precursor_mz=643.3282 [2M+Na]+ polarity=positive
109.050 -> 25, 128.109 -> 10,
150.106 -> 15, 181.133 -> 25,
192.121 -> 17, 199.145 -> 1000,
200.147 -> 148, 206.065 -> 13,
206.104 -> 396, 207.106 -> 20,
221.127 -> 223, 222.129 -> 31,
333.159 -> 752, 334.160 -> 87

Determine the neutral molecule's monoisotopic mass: 310.1693. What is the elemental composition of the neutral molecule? C16H23FN2O3. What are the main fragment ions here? 221.127 C10H18N2NaO2+. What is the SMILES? COC1CC(CN(C)C(=O)COc2cccc(F)c2)N(C)C1. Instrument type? Bruker timsTOF Pro 2. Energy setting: 60 eV. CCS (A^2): 224.7.
